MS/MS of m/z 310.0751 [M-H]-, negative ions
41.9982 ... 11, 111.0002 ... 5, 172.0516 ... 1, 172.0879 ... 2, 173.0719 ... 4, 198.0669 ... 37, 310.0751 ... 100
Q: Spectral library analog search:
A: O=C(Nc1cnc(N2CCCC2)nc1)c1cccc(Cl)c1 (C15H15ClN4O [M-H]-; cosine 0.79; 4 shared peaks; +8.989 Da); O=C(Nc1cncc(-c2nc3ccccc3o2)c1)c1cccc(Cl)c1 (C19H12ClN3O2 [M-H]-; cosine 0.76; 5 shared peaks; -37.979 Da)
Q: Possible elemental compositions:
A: C17H14ClN3O (-0.5 ppm), C8H15F5N3O2P (+0.6 ppm), C9H17F4NO4S (+3.0 ppm), C7H14F5N5OS (-5.0 ppm); 24 CHNOPSFCl formulas within 5 ppm
Q: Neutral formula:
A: C17H14ClN3O
Q: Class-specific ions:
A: 41.9982 = cyanate
Q: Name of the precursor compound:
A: 4-chloro-N-(2,3-dimethyl-6-quinoxalinyl)benzamide
Q: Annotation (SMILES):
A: Cc1nc2ccc(NC(=O)c3ccc(Cl)cc3)cc2nc1C
Q: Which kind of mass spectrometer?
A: Orbitrap ID-X, MSn scans merged into one pseudo-MS2
Q: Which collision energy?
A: merged NCE 20/40/45/60
